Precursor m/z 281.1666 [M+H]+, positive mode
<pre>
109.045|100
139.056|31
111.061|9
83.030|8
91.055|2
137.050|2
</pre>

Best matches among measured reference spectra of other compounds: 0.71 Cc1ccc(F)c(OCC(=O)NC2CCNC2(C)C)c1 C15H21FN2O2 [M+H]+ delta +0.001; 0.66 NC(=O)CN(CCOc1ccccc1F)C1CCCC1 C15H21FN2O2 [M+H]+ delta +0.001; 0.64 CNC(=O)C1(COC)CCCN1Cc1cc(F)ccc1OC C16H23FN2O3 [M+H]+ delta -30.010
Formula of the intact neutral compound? C15H21FN2O2
Any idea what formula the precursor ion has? C15H22FN2O2+
Write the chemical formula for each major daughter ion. 139.056 C8H8FO+, 111.061 C7H8F+, 109.045 C7H6F+
Molecular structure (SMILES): COc1ccc(F)cc1CNC1CCN(C(C)=O)CC1
Instrument: Bruker timsTOF Pro 2
Energy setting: 40 eV
Collision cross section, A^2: 165.1
